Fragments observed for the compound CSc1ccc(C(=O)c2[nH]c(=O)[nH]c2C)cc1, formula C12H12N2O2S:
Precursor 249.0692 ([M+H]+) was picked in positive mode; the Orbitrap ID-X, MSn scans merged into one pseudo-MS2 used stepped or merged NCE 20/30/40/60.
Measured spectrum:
strong (>30%): 42.0338 44.9793 [CHS+] 69.0445 [C3H5N2+] 125.0345 [C5H5N2O2+] 151.0211 [C8H7OS+] 249.0688 [C12H13N2O2S+]
medium (5-30%): 77.0384 [C6H5+] 79.0540 [C6H7+] 95.0490 108.0027 [C6H4S+] 123.0261 [C7H7S+]
